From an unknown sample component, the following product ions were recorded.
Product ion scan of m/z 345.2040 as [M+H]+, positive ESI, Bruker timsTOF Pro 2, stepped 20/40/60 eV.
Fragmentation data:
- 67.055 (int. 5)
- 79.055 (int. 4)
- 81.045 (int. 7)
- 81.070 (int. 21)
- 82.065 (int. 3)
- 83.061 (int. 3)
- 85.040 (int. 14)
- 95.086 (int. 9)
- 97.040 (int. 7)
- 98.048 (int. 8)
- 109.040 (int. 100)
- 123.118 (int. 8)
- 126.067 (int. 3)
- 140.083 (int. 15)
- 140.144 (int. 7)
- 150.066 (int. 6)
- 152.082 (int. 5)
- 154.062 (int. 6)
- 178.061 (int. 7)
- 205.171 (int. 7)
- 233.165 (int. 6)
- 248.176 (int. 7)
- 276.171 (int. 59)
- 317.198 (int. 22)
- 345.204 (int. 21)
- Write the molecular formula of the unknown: C17H24N6O2
- Substructure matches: amide
- In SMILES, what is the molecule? o1c(C)nnc1Cn1nnc(C(=O)NCCC2CC3CCC2C3)c1C
